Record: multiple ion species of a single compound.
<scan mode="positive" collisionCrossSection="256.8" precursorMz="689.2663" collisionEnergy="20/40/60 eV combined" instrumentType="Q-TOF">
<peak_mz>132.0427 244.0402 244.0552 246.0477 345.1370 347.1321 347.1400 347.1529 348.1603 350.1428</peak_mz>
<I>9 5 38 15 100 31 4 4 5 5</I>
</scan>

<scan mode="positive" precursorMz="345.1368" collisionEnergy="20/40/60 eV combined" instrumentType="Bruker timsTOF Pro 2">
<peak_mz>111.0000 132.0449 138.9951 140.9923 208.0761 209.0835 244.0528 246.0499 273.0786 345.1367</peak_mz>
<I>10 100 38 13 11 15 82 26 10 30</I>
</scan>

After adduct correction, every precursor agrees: 344.1295 from 689.2663 as [2M+H]+; 344.1295 from 345.1368 as [M+H]+.
Proposed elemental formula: C19H21ClN2O2. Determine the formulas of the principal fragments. from the [M+H]+ precursor, 244.0528 C14H11ClNO+; 208.0761 C14H10NO+; 138.9951 C7H4ClO+; 132.0449 C8H6NO+; 111.0000 C6H4Cl+. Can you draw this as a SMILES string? O=C(Nc1cccc(CNC2CCOCC2)c1)c1ccccc1Cl.
